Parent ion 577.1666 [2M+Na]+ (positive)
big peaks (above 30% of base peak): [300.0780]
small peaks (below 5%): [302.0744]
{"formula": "C13H15N3O2S", "fragments": "300.0780 C13H15N3NaO2S+", "instrument": "Bruker timsTOF Pro 2", "collision_energy": "20 eV", "ccs": "218.3"}
